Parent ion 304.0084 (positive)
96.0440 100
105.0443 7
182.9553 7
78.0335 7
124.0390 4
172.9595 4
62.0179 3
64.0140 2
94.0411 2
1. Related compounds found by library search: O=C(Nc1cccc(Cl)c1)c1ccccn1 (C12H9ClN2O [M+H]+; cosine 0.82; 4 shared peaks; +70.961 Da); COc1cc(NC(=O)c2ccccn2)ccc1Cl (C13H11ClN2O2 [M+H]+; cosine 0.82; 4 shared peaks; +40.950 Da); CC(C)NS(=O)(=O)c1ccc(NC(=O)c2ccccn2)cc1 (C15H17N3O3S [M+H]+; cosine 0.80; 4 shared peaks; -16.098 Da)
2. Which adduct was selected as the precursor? [M+H]+
3. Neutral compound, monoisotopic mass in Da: 303.0007
4. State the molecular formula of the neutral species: C13H10BrN3O
5. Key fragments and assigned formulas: 105.0443 C6H5N2+, 78.0335 C5H4N+
6. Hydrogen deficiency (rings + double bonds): 10
7. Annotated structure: c1ccc(C(=O)NN=Cc2cccc(Br)c2)nc1
8. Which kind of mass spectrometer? Orbitrap ID-X
9. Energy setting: NCE 60%
